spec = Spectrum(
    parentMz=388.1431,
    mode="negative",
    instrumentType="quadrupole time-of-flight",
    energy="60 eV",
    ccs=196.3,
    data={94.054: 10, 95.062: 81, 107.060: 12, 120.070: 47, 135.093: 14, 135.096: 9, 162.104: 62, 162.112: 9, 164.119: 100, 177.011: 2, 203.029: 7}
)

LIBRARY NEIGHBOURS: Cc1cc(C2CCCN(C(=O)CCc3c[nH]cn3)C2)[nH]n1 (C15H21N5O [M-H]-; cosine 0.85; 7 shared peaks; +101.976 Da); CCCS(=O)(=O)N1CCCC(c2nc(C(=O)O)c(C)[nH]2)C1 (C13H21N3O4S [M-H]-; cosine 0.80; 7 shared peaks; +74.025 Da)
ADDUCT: [M+HCOO]-
CANDIDATE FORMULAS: C9H20ClF2N9O (+0.5 ppm), C19H22ClN3O (-0.7 ppm), C17H18FN5O2 (+1.3 ppm), C9H19F2N7O5 (+9.7 ppm); 49 CHNOPSFCl formulas within 10 ppm
FORMULA: C19H22ClN3O
FRAGMENTS: 164.119 C9H14N3-; 162.104 C9H12N3-; 95.062 C5H7N2-
SMILES: Cc1cc(C2CCCN(C(=O)C3CC3c3cccc(Cl)c3)C2)n[nH]1
